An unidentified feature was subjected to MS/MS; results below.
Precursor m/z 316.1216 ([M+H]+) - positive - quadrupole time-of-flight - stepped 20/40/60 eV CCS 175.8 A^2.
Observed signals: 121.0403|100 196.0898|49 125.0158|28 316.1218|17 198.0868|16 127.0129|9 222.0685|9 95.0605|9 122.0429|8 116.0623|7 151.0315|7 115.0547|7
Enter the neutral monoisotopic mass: 315.1138. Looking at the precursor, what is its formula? C17H19ClN3O+. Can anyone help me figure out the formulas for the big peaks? 222.0685 C12H13ClNO+; 196.0898 C11H15ClN+; 151.0315 C9H8Cl+; 125.0158 C7H6Cl+; 121.0403 C6H5N2O+; 116.0623 C9H8+; 115.0547 C9H7+; 95.0605 C5H7N2+. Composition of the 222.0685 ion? C12H13ClNO+. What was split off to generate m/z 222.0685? C5H6N2. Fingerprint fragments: 125.0158 = chlorobenzyl. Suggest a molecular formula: C17H18ClN3O. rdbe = 10. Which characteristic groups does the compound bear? urea, benzene ring, pyridine, piperidine, aryl chloride. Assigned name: 2-(3-chlorophenyl)-N-(pyridin-4-yl)piperidine-1-carboxamide. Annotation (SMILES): O=C(Nc1ccncc1)N1CCCCC1c1cccc(Cl)c1.
